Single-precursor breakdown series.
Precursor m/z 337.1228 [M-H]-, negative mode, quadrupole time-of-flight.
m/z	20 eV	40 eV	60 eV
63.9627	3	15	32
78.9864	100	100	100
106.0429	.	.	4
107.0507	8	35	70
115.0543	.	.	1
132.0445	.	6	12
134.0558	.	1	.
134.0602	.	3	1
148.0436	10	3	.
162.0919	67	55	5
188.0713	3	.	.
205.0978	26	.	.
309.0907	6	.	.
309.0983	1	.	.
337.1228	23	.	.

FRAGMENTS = 205.0978 C11H13N2O2-; 162.0919 C10H12NO-; 148.0436 C5H10NO2S-; 132.0445 C8H6NO-; 107.0507 C7H7O-; 78.9864 CH3O2S-; 63.9627 O2S-
FORMULA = C16H22N2O4S
SMILES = Cc1cccc2c1OCCC2NC(=O)N1CCC(S(C)(=O)=O)C1
NAME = 3-methanesulfonyl-N-[(4S)-8-methyl-3,4-dihydro-2H-1-benzopyran-4-yl]pyrrolidine-1-carboxamide
